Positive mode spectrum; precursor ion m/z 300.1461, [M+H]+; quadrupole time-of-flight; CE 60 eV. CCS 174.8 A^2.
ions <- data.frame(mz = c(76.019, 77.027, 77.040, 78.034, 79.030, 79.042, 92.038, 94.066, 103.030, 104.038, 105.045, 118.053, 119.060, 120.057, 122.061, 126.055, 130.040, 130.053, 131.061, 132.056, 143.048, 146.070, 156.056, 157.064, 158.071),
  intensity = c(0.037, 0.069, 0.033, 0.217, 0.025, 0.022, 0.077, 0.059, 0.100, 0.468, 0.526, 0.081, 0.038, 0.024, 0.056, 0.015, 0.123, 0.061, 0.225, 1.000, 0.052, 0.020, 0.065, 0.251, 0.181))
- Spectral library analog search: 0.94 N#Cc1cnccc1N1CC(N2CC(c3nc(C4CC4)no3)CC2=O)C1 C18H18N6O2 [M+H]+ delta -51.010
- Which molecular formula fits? C15H17N5O2
- Major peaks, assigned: 158.071 C9H8N3+; 132.056 C7H6N3+; 131.061 C8H7N2+; 130.040 C7H4N3+; 105.045 C6H5N2+; 104.038 C6H4N2+; 103.030 C6H3N2+; 78.034 C5H4N+
- Give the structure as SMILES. CNC(=O)C1CC(=O)N(C2CN(c3ccncc3C#N)C2)C1
- So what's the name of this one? 1-[1-(3-cyanopyridin-4-yl)azetidin-3-yl]-N-methyl-5-oxopyrrolidine-3-carboxamide
